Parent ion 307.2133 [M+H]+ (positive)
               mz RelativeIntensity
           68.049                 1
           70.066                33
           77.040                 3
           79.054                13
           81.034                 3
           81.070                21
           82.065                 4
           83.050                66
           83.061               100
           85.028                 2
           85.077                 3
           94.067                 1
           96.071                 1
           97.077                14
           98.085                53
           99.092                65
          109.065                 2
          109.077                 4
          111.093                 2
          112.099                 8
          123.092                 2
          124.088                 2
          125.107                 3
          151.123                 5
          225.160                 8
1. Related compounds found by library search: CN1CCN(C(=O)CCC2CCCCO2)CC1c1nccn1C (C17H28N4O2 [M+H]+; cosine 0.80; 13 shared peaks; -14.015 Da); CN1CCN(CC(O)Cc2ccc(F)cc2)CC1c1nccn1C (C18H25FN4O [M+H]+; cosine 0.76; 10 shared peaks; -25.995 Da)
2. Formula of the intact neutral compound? C16H26N4O2
3. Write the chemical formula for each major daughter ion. 99.092 C5H11N2+; 98.085 C5H10N2+; 83.061 C4H7N2+; 83.050 C5H7O+; 70.066 C4H8N+
4. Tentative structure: CN1CCN(C(=O)CCC2CCOC2)CC1c1nccn1C
5. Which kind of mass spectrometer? Bruker timsTOF Pro 2
6. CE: 60 eV
7. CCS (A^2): 168.7
